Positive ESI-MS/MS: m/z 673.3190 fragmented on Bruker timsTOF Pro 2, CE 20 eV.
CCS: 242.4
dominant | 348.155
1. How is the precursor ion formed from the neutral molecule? [2M+Na]+
2. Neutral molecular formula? C16H19N7O
3. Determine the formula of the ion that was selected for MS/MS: C32H38N14NaO2+
